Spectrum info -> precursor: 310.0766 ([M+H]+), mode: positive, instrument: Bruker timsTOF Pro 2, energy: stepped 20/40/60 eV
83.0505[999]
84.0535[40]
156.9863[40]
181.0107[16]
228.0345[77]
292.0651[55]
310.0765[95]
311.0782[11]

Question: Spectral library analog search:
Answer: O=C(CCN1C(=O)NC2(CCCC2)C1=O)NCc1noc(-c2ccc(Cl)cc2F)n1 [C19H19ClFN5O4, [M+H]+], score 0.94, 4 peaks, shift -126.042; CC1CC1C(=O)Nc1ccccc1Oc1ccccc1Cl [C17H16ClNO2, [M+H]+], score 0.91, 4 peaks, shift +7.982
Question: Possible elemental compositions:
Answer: C9H16ClF4N3S (+1.2 ppm), C14H13ClFN3O2 (+4.2 ppm), C9H13F2N5O3S (-4.5 ppm); 58 CHNOPSFCl formulas within 10 ppm
Question: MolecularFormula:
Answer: C14H13ClFN3O2
Question: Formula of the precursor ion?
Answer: C14H14ClFN3O2+
Question: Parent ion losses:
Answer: H2O (water) to 292.0651
Question: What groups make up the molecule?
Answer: amide; benzene ring; aryl fluoride; aryl chloride
Question: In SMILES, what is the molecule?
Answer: CC1CC1C(=O)NCc1noc(-c2ccc(Cl)cc2F)n1
